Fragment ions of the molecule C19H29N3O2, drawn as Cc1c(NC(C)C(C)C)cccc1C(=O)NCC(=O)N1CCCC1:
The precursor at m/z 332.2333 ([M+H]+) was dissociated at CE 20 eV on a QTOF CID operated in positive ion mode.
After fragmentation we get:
<p m="72.081" h="0.21"/>(C4H10N+) <p m="204.139" h="1.00"/>(C13H18NO+) <p m="261.160" h="0.08"/>(C15H21N2O2+) <p m="332.233" h="0.04"/>(C19H30N3O2+)
CCS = 193.9
